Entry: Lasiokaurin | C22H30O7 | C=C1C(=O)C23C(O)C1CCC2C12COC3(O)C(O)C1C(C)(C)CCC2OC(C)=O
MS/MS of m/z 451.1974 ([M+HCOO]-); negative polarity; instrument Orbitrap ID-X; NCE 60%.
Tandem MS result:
59.0133, Intensität 100 / 44.9977, Intensität 27 / 271.1331, Intensität 26 / 309.1487, Intensität 18 / 327.1592, Intensität 13 / 243.1380, Intensität 13 / 281.1541, Intensität 11 / 297.1488, Intensität 11
